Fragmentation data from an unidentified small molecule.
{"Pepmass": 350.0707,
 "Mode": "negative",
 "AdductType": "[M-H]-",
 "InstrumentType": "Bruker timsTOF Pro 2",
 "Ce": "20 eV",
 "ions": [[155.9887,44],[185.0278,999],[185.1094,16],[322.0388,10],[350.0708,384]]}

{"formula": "C16H17NO6S", "smiles": "CCOc1ccc(S(=O)(=O)Nc2ccc(OCC(=O)O)cc2)cc1", "name": "2-[4-(4-ethoxybenzenesulfonamido)phenoxy]acetic acid"}
